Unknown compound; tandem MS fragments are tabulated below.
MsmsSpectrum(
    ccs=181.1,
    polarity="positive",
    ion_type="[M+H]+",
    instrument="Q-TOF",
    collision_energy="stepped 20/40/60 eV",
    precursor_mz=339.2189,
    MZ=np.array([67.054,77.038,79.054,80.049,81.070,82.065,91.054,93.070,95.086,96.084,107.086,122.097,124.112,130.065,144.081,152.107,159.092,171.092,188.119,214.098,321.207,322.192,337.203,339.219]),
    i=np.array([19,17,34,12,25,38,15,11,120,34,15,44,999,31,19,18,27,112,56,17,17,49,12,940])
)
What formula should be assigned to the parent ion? C20H27N4O+. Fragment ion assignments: 322.192 C20H24N3O+, 188.119 C11H14N3+, 171.092 C11H11N2+, 124.112 C8H14N+, 122.097 C8H12N+, 95.086 C7H11+, 82.065 C5H8N+, 79.054 C6H7+. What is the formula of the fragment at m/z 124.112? C8H14N+. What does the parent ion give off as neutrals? H3N (ammonia) to 322.192. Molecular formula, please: C20H26N4O. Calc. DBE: 10. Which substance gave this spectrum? rac-(3aR,7aS)-N-[2-(1-phenyl-1H-pyrazol-5-yl)ethyl]-octahydro-1H-indole-3a-carboxamide. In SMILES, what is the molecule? O=C(NCCc1ccnn1-c1ccccc1)C12CCCCC1NCC2.
